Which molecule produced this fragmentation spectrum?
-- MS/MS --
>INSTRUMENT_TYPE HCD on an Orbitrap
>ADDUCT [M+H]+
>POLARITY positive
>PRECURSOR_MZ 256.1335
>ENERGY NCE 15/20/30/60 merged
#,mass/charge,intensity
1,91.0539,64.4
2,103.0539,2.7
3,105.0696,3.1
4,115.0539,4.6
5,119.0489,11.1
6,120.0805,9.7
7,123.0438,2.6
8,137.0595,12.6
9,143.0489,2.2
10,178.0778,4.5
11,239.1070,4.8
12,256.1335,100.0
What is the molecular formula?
C16H17NO2
Candidate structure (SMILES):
Oc1cc2c(cc1O)C(c1ccccc1)CNCC2
